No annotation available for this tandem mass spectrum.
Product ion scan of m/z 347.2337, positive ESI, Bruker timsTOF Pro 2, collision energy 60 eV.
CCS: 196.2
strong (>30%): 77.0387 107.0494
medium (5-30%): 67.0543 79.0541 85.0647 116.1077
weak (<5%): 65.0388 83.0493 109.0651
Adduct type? [M+H]+
Formula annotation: C20H30N2O3
Structure, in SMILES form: C(NC(=O)N(C)C1CCOCC1)c1cccc(OC2CCCCC2)c1
